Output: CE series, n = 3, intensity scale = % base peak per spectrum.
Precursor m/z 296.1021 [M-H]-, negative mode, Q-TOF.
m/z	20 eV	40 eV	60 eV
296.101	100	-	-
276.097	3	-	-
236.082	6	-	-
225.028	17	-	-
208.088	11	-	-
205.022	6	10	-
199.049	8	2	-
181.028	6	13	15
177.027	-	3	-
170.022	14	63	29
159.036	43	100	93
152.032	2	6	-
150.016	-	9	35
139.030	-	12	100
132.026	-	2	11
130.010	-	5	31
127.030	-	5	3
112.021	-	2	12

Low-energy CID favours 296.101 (C14H13F3N3O-), whereas high-energy CID favours 139.030 (C9H3N2-).
Assign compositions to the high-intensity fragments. 225.028 C10H4F3N2O-; 208.088 C13H10N3-; 170.022 C8H3F3N-; 159.036 C9H4FN2-; 150.016 C8H2F2N-; 139.030 C9H3N2-; 132.026 C8H3FN-; 130.010 C8HFN-
MolecularFormula: C14H14F3N3O
Connectivity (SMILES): N#Cc1cc(NCC(=O)NCC2CC2)ccc1C(F)(F)F
